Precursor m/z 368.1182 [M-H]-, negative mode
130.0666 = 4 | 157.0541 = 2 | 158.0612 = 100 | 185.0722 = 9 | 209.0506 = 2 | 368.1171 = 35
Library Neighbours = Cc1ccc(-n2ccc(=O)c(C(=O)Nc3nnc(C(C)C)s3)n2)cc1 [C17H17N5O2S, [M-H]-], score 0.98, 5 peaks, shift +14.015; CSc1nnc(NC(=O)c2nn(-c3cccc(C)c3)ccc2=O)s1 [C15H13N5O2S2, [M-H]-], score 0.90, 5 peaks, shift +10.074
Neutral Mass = 369.1259
Formula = C18H19N5O2S
Fragments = 185.0722 C11H9N2O-
Groups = amide, benzene ring
Smiles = Cc1ccc(-n2ccc(=O)c(C(=O)Nc3nnc(CC(C)C)s3)n2)cc1
Name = 1-(4-methylphenyl)-N-[5-(2-methylpropyl)-1,3,4-thiadiazol-2-yl]-4-oxo-1,4-dihydropyridazine-3-carboxamide
Instrument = Bruker timsTOF Pro 2
Collision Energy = 20/40/60 eV combined
Ccs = 285.5
